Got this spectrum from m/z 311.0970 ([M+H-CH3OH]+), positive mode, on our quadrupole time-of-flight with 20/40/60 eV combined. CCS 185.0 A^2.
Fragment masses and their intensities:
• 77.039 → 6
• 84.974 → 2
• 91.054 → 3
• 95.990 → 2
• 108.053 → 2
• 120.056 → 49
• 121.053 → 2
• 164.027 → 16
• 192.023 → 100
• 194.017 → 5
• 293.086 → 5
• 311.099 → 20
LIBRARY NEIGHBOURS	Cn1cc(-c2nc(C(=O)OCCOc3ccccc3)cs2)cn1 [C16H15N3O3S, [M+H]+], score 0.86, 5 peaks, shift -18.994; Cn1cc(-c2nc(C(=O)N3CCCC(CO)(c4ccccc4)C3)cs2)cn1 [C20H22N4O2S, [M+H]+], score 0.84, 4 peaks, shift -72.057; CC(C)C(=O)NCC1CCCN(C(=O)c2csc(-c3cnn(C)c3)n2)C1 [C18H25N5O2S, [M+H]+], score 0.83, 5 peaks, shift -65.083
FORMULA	C17H18N4O2S
PRECURSOR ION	C16H15N4OS+
FRAGMENTS	293.086 C16H13N4S+, 192.023 C8H6N3OS+, 164.027 C7H6N3S+, 91.054 C7H7+, 77.039 C6H5+
DIAGNOSTIC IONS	91.054 = benzyl/tropylium; 77.039 = phenyl
SMILES	COC(CNC(=O)c1csc(-c2cnn(C)c2)n1)c1ccccc1
